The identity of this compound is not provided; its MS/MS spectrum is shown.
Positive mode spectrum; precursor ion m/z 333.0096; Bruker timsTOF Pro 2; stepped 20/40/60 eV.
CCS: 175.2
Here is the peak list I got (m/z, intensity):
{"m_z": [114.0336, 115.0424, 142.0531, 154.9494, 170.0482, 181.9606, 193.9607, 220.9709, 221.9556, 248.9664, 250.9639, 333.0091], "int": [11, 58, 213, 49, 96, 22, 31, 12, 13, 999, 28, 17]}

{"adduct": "[M+H]+", "formula": "C12H9BrN6O", "smiles": "O=C(Nc1nnc[nH]1)c1cnn(-c2ccc(Br)cc2)c1", "name": "1-(4-bromophenyl)-N-(4H-1,2,4-triazol-3-yl)-1H-pyrazole-4-carboxamide"}
